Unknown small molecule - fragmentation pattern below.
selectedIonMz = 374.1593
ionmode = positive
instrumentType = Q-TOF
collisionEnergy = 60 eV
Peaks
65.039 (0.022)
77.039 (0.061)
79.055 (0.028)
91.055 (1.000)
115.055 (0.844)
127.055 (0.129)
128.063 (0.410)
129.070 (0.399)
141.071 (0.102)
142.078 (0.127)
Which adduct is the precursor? [M+H]+
Predicted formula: C19H18F3N5
Tentative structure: Cc1cc(N2CCCC2C=Cc2ccccc2)n2nc(C(F)(F)F)nc2n1
Name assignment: 1-[5-methyl-2-(trifluoromethyl)-[1,2,4]triazolo[1,5-a]pyrimidin-7-yl]-2-(2-phenylethenyl)pyrrolidine
